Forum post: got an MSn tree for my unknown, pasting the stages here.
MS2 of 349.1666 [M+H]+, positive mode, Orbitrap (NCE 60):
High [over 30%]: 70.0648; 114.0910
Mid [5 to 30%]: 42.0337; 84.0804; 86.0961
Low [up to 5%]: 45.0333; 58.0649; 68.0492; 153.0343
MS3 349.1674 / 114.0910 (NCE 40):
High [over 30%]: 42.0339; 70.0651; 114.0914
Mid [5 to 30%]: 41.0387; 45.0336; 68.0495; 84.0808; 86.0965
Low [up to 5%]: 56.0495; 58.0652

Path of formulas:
C17H22FN4O3+, minus C11H10FN3O2 gives C6H12NO+
{"formula": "C17H21FN4O3", "smiles": "COc1ccc(F)cc1C(=O)Nc1cnn(CCN2CCOCC2)c1"}
